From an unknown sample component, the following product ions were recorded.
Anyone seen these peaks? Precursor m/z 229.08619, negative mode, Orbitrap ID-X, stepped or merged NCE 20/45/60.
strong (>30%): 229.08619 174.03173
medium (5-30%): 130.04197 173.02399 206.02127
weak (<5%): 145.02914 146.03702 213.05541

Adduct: [M-H]-
Formula: C14H14O3
Smiles: CC(C)=CCc1cc2ccc(=O)oc2cc1O
Name: Demethylsuberosin
